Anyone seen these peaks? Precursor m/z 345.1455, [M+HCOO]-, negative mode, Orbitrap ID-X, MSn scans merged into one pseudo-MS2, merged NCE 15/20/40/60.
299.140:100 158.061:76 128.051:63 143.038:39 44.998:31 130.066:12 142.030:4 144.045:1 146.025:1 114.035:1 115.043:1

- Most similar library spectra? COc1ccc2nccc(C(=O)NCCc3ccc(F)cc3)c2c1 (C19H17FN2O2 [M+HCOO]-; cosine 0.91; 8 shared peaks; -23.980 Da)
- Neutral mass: 300.1474
- Composition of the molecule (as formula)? C17H20N2O3
- Which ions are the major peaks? 299.140 C17H19N2O3-, 158.061 C10H8NO-, 128.051 C9H6N-
- What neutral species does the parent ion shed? CH2O2 (formic acid from the adduct) to 299.140
- Translate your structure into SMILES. COc1ccc2nccc(C(=O)NCC3CCOCC3)c2c1
